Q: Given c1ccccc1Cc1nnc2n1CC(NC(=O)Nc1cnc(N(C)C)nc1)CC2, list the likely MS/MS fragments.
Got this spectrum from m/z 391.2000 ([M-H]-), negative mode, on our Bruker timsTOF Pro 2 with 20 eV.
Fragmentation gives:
122.0595 (51), 137.0833 (999), 227.1307 (401), 253.1093 (192), 391.2011 (656)
CCS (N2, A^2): 202.2
